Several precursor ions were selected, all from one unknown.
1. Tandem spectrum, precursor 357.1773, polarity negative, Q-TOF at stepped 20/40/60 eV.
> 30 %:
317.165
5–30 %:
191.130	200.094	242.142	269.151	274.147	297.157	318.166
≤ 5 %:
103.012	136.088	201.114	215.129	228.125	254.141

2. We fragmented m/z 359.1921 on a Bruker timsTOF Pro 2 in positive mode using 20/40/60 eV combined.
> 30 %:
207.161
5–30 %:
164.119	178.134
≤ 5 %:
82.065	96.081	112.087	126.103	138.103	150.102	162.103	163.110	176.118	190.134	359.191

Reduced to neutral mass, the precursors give 358.1846 from 357.1773 as [M-H]-; 358.1848 from 359.1921 as [M+H]+.
FORMULA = C14H21F3N8
FRAGMENTS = from the [M+H]+ precursor, 207.161 C11H19N4+; 178.134 C10H16N3+; 176.118 C10H14N3+; 164.119 C9H14N3+; 96.081 C6H10N+
SMILES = CC(C)c1nc(C2CCCCN2Cc2nnnn2CC(F)(F)F)n[nH]1
